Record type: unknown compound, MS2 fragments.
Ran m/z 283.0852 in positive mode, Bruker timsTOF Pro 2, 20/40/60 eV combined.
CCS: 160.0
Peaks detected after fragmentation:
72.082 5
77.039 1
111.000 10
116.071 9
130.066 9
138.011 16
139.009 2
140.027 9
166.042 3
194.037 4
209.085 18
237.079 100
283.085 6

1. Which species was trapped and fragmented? [M+H]+
2. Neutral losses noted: CH2O2 (formic acid (or H2O + CO)) to 237.079
3. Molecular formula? C13H15ClN2O3
4. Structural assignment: CN(CC(=O)O)C1CCN(c2ccccc2Cl)C1=O
